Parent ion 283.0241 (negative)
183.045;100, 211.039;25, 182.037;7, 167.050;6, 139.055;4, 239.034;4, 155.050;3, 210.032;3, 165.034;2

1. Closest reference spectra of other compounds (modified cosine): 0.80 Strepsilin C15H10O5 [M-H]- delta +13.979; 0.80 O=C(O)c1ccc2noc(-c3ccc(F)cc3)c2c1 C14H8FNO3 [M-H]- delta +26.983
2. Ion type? [M-H]-
3. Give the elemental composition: C15H8O6
4. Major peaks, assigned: 239.034 C14H7O4-; 211.039 C13H7O3-; 183.045 C12H7O2-; 182.037 C12H6O2-; 167.050 C12H7O-
5. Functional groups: carboxylic acid, ketone, phenol, benzene ring
6. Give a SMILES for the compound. O=C(O)c1cc(O)c2c(c1)C(=O)c1cccc(O)c1C2=O
7. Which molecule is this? Rhein
8. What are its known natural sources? Rheum palmatum, Rheum australe, Hemerocallis fulva, Cassia javanica and others
9. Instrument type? Orbitrap ID-X
10. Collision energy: NCE 60%
